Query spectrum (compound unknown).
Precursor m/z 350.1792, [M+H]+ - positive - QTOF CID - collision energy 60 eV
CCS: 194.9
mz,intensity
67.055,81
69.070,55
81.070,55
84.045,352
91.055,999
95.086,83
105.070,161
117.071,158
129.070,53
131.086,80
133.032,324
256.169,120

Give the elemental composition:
C19H27NO3S
Identify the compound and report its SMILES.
c1cccc(C2CCC(CNC(=O)CC3CCS(=O)(=O)C3)CC2)c1
